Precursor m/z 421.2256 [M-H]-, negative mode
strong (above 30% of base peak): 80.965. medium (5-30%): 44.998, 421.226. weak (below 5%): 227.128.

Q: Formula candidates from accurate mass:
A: C20H38O7S (-2.2 ppm), C22H27FN8 (-3.3 ppm), C12H30F4N10S (+4.0 ppm), C19H36FN2O5P (-4.1 ppm), C16H34N6O5S (+4.1 ppm); 42 CHNOPSFCl formulas within 5 ppm
Q: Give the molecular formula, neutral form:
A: C20H38O7S
Q: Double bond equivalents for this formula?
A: 2
Q: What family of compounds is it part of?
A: Fatty Acyls / Fatty acid esters
Q: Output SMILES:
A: CCCCC(CC)COC(=O)CC(C(=O)OCC(CC)CCCC)S(=O)(=O)O
Q: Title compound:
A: Docusate
Q: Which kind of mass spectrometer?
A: Orbitrap ID-X
Q: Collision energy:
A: NCE 30%
